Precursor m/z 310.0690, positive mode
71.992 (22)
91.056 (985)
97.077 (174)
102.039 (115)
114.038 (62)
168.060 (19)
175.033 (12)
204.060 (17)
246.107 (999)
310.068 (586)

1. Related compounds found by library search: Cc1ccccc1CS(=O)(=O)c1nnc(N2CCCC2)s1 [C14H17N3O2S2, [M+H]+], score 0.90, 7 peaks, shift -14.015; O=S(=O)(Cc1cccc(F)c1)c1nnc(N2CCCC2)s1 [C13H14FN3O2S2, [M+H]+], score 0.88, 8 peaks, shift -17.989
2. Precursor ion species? [M+H]+
3. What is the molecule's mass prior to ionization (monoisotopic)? 309.0606
4. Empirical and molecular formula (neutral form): C13H15N3O2S2
5. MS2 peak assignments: 91.056 C7H7+
6. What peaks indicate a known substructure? 91.056 = benzyl/tropylium
7. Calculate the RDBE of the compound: 8
8. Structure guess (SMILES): O=S(=O)(Cc1ccccc1)c1nnc(N2CCCC2)s1
9. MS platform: Bruker timsTOF Pro 2
10. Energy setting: stepped 20/40/60 eV
